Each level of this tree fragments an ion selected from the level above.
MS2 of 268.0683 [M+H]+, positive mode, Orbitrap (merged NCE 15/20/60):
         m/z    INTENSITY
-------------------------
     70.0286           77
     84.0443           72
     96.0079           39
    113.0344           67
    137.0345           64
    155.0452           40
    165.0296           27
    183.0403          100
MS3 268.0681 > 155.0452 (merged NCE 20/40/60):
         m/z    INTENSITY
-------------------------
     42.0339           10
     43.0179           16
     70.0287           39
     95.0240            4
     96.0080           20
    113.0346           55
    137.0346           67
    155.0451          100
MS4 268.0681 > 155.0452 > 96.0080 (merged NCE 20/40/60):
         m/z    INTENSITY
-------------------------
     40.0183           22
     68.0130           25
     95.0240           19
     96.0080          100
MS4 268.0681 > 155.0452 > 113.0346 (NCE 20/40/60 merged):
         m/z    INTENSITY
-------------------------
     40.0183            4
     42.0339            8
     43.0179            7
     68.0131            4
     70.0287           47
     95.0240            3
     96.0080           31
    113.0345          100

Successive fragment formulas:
C9H10N5O5+ -(C3H3N3O2)-> C6H7N2O3+ -(C2H5NO)-> C4H2NO2+
C9H10N5O5+ -(C3H3N3O2)-> C6H7N2O3+ -(C2H2O)-> C4H5N2O2+
FORMULA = C9H9N5O5
SMILES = c1cn2c(nc1=O)OC1C2OC(CO)(N=[N+]=[N-])C1O
